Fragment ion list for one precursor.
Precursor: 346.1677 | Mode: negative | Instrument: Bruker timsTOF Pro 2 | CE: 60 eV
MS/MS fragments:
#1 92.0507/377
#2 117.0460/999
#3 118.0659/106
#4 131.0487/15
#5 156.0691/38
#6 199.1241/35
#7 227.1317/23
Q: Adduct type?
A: [M-H]-
Q: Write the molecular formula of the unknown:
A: C20H21N5O
Q: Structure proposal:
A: O=C(Nc1ccccc1)Nc1ccc(-c2nnc3n2CCCCC3)cc1
